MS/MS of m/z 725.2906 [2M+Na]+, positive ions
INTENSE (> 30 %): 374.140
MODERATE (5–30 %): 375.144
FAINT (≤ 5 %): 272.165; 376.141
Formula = C18H25NO4S
Fragments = 374.140 C18H25NNaO4S+
Instrument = Bruker timsTOF Pro 2
Collision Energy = 40 eV
Ccs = 256.6
